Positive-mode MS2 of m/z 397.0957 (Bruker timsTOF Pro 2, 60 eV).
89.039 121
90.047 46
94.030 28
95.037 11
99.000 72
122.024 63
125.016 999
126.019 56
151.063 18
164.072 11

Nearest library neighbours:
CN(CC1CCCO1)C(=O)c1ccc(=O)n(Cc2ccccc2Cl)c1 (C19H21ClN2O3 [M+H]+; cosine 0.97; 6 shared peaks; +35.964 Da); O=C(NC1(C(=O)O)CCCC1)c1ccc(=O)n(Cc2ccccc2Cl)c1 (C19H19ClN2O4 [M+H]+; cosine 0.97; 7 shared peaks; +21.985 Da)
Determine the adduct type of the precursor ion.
[M+H]+
State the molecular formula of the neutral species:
C21H17ClN2O4
Annotate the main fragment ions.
125.016 C7H6Cl+; 122.024 C6H4NO2+; 89.039 C7H5+
Any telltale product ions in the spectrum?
125.016 = chlorobenzyl
Contained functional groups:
amide; benzene ring; pyridine; aryl chloride
Suggested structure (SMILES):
c1ccc2c(c1NC(=O)c1ccc(=O)n(Cc3ccccc3Cl)c1)OCCO2
